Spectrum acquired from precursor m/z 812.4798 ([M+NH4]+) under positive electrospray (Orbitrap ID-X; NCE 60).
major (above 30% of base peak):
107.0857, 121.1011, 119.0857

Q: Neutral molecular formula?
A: C42H66O14
Q: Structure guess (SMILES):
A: C1(C)OC(OC2CCC3(C)C(CCC4(C)C3CC=C3C5CC(C)(C)CCC5(C(=O)OC5OC(CO)C(O)C(O)C5O)CCC34C(=O)O)C2(C)C)C(O)C(O)C1O
